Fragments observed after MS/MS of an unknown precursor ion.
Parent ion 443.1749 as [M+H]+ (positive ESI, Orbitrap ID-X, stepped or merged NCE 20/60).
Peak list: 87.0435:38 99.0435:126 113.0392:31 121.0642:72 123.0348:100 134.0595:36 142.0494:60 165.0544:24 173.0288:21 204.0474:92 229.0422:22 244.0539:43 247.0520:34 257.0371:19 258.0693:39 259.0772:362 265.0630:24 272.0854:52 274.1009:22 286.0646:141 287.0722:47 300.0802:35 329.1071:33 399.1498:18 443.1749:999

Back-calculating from [M+H]+, 443.1749 - 1.0073 yields a neutral mass of 442.1676 Da.
Within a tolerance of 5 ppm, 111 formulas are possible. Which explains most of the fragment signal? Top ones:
C13H28FN8O4PS +0.1 ppm, 95%
C16H25F3N4O7 +0.2 ppm, 94%
C22H26N4O4S +0.3 ppm, 98%
Consensus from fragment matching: C22H26N4O4S (+0.3 ppm error, RDBE 12).
Fragment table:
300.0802 C15H14N3O2S+, loss of C7H13NO2
286.0646 C14H12N3O2S+, loss of C8H15NO2
272.0854 C14H14N3OS+, loss of C8H13NO3
258.0693 C13H12N3OS+, loss of C9H15NO3
244.0539 C12H10N3OS+, loss of C10H17NO3
142.0494 C6H8NO3+, loss of C16H19N3OS
134.0595 C8H8NO+, loss of C14H19N3O3S
99.0435 C5H7O2+, loss of C17H20N4O2S
87.0435 C4H7O2+, loss of C18H20N4O2S
Identified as COc1ccc(-n2c(N(C)C)nc3cc(C(=O)N4CCC5(CC4)OCCO5)sc32)cc1 (molecular formula C22H26N4O4S).
Similar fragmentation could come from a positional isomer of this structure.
